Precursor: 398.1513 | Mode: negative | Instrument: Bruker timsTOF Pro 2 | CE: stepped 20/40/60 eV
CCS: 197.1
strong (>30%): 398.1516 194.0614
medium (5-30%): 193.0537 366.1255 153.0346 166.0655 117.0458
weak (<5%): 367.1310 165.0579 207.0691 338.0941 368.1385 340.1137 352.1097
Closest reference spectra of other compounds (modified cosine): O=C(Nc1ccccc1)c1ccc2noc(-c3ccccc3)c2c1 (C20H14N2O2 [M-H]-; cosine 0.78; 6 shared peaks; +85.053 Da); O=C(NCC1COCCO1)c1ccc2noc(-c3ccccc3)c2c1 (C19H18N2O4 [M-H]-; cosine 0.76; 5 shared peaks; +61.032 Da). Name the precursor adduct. [M-H]-. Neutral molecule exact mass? 399.1583. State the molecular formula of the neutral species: C24H21N3O3. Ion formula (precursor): C24H20N3O3-. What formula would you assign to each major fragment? 368.1385 C23H18N3O2-; 367.1310 C23H17N3O2-; 366.1255 C23H16N3O2-; 338.0941 C21H12N3O2-; 194.0614 C13H8NO-; 193.0537 C13H7NO-; 166.0655 C12H8N-; 117.0458 C7H5N2-. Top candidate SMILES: C1COCCN1c1ccccc1NC(=O)c1ccc2noc(-c3ccccc3)c2c1.
